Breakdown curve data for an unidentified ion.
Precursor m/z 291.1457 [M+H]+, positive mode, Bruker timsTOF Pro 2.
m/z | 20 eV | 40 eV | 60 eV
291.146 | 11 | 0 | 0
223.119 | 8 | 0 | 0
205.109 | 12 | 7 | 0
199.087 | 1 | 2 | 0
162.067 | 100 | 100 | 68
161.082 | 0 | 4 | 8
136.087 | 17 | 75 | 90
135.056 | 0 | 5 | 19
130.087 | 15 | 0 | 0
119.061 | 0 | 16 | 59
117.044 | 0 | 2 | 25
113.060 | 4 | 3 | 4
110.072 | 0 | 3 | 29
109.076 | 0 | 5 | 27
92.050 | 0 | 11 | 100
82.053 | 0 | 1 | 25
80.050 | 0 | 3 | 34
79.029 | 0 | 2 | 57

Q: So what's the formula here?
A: C14H18N4O3
Q: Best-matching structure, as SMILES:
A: O=C(NCCOC(=O)C1CC1)Nc1ccc(C2CC2)nn1
